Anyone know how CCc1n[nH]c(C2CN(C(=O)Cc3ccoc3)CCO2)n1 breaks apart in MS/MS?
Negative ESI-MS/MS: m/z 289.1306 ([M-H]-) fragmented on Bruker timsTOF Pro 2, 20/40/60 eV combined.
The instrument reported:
95.0494	3
109.0649	9
110.0722	7
122.0718	8
135.0672	10
136.0751	8
151.0987	14
181.1096	100
